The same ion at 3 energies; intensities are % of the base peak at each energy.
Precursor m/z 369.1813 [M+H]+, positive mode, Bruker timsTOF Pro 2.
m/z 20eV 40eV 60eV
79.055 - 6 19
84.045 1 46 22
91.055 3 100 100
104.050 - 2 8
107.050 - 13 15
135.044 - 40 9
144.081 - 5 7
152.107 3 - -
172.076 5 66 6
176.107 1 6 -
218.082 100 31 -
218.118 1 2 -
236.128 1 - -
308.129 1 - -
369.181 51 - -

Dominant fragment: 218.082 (C12H12NO3+) at low energy, 91.055 (C7H7+) at high energy.
Can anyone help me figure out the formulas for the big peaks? 218.082 C12H12NO3+; 172.076 C11H10NO+; 135.044 C8H7O2+; 107.050 C7H7O+; 91.055 C7H7+; 84.045 C4H6NO+; 79.055 C6H7+
Molecular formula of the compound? C21H24N2O4
Which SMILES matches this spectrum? O=C(CC1CN(Cc2ccccc2)CCO1)NC(C(=O)O)c1ccccc1
